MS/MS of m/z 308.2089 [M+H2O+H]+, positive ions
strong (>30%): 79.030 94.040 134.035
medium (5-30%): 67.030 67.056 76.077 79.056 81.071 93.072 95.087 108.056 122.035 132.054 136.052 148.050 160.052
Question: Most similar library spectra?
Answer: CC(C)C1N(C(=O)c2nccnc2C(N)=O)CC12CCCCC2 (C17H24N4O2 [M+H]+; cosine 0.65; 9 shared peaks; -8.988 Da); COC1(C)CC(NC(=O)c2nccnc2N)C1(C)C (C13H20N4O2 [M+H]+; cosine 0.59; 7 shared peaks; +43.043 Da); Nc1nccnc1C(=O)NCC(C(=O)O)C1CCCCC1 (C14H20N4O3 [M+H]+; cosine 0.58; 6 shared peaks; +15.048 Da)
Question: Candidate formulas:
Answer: C12H24FN5O2 (-1.2 ppm), C15H23N5O (+2.8 ppm), C14H27NO5 (+7.4 ppm), C12H27N5OS (-8.9 ppm); 8 CHNOPSFCl formulas within 10 ppm
Question: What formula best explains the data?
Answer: C15H23N5O
Question: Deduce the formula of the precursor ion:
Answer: C15H26N5O2+
Question: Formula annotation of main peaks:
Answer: 95.087 C7H11+, 94.040 C4H4N3+, 81.071 C6H9+, 79.056 C6H7+, 79.030 C4H3N2+
Question: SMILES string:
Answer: CN(CCO)C1(CNc2nccnc2C#N)CCCCC1
Question: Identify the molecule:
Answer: 3-[({1-[(2-hydroxyethyl)(methyl)amino]cyclohexyl}methyl)amino]pyrazine-2-carbonitrile
Question: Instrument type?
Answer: Bruker timsTOF Pro 2
Question: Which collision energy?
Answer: 60 eV
Question: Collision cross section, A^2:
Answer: 170.3
